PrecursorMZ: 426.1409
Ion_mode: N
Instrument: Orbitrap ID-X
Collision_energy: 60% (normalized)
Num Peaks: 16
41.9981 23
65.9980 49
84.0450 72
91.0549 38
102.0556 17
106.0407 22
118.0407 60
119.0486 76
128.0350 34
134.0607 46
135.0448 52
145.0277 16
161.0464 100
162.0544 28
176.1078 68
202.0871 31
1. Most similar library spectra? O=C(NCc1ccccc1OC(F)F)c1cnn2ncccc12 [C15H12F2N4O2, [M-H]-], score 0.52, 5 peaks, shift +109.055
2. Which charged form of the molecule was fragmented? [M-H]-
3. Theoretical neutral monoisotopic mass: 427.1492
4. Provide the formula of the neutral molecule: C20H21N5O6
5. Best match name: Pemetrexed (disodium hemipenta
6. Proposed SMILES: NC1=NC(=O)C2C(CCc3ccc(C(=O)NC(CCC(=O)O)C(=O)O)cc3)=CN=C2N1
